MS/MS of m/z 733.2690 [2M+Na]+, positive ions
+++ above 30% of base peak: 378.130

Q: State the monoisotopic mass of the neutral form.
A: 355.1395
Q: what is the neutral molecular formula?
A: C18H20F3NO3
Q: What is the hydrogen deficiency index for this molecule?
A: 8
Q: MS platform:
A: Bruker timsTOF Pro 2
Q: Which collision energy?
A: 40 eV
Q: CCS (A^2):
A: 248.4
